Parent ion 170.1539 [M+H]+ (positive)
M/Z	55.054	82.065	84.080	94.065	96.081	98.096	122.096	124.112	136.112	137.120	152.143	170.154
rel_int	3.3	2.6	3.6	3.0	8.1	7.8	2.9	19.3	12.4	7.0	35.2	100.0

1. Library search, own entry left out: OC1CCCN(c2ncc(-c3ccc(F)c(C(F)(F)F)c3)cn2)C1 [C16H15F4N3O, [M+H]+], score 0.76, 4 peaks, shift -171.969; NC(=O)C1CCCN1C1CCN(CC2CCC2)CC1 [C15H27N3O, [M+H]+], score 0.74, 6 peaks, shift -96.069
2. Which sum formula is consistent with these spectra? C10H19NO
3. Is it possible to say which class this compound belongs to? Alkaloids and derivatives / Lupin alkaloids
4. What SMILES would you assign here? N12CCCCC1C(CO)CCC2
5. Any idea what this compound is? Lupinine
6. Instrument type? Orbitrap ID-X, MSn scans merged into one pseudo-MS2
7. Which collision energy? NCE 20/40/60 merged
